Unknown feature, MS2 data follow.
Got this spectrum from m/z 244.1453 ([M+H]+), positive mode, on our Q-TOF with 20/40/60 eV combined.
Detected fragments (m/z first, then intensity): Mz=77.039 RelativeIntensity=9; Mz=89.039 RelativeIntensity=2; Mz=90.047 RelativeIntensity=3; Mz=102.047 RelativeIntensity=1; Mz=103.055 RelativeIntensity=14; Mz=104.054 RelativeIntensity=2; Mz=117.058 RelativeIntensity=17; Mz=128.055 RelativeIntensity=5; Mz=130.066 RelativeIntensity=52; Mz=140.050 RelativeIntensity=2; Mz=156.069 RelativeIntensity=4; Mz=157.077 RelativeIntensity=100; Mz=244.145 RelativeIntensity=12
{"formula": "C14H17N3O", "smiles": "c1(-n2cccn2)ccccc1CNC1CCOC1"}
